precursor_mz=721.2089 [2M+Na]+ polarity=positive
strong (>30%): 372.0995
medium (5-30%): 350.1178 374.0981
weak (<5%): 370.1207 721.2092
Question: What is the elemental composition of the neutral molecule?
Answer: C16H19N3O4S
Question: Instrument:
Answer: Bruker timsTOF Pro 2
Question: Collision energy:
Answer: 20 eV
Question: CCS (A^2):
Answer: 264.1
